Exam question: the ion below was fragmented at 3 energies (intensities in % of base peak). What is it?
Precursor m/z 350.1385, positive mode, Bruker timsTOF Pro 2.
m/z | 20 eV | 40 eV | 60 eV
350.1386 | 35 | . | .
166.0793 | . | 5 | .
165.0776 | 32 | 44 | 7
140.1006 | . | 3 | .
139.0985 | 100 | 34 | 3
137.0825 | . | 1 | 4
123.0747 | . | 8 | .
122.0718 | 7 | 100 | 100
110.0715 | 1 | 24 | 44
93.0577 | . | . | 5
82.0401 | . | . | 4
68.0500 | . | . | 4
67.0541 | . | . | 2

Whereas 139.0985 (C6H11N4+) is the most intense fragment under gentle conditions, 122.0718 (C6H8N3+) prevails under harsh ones.
Question: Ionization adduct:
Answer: [M+H]+
Question: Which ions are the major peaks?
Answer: 165.0776 C7H9N4O+; 139.0985 C6H11N4+; 122.0718 C6H8N3+; 110.0715 C5H8N3+
Question: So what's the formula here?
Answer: C16H20ClN5O2
Question: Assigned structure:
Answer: CC(CNC(=O)NCc1nnc2n1CCC2)Oc1cccc(Cl)c1
